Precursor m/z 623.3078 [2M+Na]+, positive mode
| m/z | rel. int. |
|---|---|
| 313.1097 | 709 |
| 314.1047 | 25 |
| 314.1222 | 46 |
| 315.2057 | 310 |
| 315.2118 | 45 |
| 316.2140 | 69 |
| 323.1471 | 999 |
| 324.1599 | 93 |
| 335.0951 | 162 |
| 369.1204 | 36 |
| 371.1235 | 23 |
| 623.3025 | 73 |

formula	C16H20N4O2
fragments	323.1471 C16H20N4NaO2+
instrument	Bruker timsTOF Pro 2
collision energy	20 eV
ccs	234.4
